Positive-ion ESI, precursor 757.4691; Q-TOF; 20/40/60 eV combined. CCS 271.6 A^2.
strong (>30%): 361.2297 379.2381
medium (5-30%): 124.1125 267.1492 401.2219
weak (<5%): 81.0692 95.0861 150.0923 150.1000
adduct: [2M+H]+
formula: C24H30N2O2
precursor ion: C48H61N4O4+
smiles: c1(CC(CNC(=O)N2CCC(O)(C3CC3)CC2)c2ccccc2)ccccc1
